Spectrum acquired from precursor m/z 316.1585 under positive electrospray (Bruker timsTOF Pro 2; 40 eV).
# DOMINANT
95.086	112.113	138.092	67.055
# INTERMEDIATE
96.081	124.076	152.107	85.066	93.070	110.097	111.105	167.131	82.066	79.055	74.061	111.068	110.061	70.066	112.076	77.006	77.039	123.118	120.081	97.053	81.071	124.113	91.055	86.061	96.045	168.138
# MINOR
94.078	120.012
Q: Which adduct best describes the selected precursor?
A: [M+H]+
Q: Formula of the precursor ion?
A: C15H26NO4S+
Q: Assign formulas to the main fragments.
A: 138.092 C8H12NO+, 112.113 C7H14N+, 96.081 C6H10N+, 95.086 C7H11+, 67.055 C5H7+
Q: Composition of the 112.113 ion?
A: C7H14N+
Q: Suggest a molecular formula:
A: C15H25NO4S
Q: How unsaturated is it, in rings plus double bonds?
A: 4
Q: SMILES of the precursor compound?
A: CC(C(=O)NCC1(C2CC2)CC1)S(=O)(=O)C1CCOCC1
Q: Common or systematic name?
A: N-({[1,1'-bi(cyclopropane)]-1-yl}methyl)-2-(oxane-4-sulfonyl)propanamide
